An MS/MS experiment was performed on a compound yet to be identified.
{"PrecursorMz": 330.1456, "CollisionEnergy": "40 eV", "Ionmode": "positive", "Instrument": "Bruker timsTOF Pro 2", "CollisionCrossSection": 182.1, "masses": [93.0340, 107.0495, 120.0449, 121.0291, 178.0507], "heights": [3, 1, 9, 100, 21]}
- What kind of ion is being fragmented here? [M+H]+
- Which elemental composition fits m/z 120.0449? C7H6NO+
- Assigned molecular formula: C17H19N3O4
- Number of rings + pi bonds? 10
- Which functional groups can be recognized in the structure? amide; benzene ring; pyrrolidine
- What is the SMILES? C(N)(=O)COc1ccc(C(=O)N2CCCC2c2cc(C)on2)cc1
- Chemical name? 2-{4-[2-(5-methyl-1,2-oxazol-3-yl)pyrrolidine-1-carbonyl]phenoxy}acetamide
